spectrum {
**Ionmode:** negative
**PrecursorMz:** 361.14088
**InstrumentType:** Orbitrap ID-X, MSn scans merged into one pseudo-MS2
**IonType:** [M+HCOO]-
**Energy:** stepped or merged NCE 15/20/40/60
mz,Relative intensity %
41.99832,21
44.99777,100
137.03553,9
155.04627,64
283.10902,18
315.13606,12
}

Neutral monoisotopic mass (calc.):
316.1423
Which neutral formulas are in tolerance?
C17H20N2O4 (+1.2 ppm), C18H16N6 (-3.1 ppm), C9H24N4O6S (+3.2 ppm), C13H24F3O3P (+3.7 ppm); 22 CHNOPSFCl formulas within 5 ppm
Formula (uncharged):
C17H20N2O4
State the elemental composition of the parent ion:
C18H21N2O6-
What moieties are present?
amide; imide; methoxy; benzene ring
Putative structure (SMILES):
COC1(CNC(=O)CN2C(=O)CCC2=O)Cc2ccccc2C1
